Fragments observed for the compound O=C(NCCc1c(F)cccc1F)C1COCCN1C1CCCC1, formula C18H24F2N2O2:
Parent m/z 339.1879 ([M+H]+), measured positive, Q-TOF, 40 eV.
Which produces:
strong (>30%): 86.0614 154.1235
medium (5-30%): 141.0521
weak (<5%): 158.0782
Collision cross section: 176.9
